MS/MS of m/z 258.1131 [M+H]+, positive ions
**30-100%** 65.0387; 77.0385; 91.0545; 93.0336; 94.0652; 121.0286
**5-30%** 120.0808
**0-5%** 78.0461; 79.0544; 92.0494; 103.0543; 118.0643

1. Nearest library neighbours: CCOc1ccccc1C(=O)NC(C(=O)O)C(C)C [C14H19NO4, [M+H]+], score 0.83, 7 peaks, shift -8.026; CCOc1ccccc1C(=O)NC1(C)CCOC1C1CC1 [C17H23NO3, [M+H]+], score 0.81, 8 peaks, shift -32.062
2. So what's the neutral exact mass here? 257.1052
3. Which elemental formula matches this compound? C15H15NO3
4. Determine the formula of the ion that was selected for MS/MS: C15H16NO3+
5. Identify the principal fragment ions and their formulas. 121.0286 C7H5O2+; 93.0336 C6H5O+; 91.0545 C7H7+
6. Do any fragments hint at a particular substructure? 77.0385 = phenyl
7. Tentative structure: O=C(Nc1ccccc1)c1ccccc1OCCO
8. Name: 2-(2-hydroxyethoxy)-N-phenylbenzamide
9. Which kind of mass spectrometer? Bruker timsTOF Pro 2
10. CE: 60 eV
11. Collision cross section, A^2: 155.6
